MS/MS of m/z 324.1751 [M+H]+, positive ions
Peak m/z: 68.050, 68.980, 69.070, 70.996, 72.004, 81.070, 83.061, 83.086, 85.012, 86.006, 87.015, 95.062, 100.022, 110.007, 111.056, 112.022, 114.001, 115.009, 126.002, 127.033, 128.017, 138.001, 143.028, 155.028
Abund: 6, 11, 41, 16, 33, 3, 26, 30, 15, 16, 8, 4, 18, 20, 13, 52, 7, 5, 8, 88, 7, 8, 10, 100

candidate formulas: C16H25N3O2S (+3.3 ppm), C12H25N3O7 (-4.4 ppm), C14H27FNO4P (+5.1 ppm), C18H23F2NO2 (-5.8 ppm), C15H24F3NO3 (-9.3 ppm); 27 CHNOPSFCl formulas within 10 ppm
formula: C16H25N3O2S
fragments: 155.028 C6H7N2OS+, 143.028 C5H7N2OS+, 127.033 C5H7N2S+, 112.022 C5H6NS+, 110.007 C5H4NS+, 100.022 C4H6NS+, 83.086 C6H11+, 69.070 C5H9+
smiles: Cc1nc(CNC(=O)CC2CCCC(C)(C)C2)sc1C(N)=O
name: 2-{[2-(3,3-dimethylcyclohexyl)acetamido]methyl}-4-methyl-1,3-thiazole-5-carboxamide
instrument: Bruker timsTOF Pro 2
collision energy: 60 eV
